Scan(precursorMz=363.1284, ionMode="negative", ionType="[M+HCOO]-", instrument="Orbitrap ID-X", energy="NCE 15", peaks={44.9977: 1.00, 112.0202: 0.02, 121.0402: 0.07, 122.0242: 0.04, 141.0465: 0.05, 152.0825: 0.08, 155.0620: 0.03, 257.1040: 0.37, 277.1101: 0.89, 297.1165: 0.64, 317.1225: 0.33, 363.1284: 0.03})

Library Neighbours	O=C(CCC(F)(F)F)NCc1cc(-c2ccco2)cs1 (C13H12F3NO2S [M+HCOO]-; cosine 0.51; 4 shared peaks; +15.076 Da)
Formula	C13H17F3N4O2
Groups	amide, pyrrolidine, pyrazole, trifluoromethyl
Smiles	c1(C(C)C(=O)N2CC(C(N)=O)C(C(F)(F)F)C2)cnn(C)c1
